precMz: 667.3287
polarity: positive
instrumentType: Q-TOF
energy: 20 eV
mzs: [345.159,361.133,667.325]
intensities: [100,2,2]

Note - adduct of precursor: [2M+Na]+. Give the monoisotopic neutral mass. 322.1693. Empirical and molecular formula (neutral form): C17H23FN2O3. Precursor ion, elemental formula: C34H46F2N4NaO6+.
